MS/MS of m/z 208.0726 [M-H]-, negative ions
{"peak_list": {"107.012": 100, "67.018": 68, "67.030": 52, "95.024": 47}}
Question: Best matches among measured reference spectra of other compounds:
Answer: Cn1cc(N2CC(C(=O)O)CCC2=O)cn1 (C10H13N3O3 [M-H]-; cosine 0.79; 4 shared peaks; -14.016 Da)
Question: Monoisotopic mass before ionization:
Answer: 209.0800
Question: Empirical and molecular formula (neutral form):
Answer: C9H11N3O3
Question: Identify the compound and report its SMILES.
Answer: Cn1cc(N2CC(C(=O)O)CC2=O)cn1
Question: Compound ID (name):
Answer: 1-(1-methyl-1H-pyrazol-4-yl)-5-oxopyrrolidine-3-carboxylic acid
Question: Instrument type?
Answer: Orbitrap ID-X
Question: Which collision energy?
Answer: NCE 60
